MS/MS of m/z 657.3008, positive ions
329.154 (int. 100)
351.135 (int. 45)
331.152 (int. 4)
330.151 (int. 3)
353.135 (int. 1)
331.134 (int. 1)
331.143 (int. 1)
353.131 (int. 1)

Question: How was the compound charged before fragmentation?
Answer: [2M+H]+
Question: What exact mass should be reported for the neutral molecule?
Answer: 328.1457
Question: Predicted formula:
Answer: C15H24N2O4S
Question: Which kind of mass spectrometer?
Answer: Bruker timsTOF Pro 2
Question: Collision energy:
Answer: 20 eV
Question: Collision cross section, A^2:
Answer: 243.0
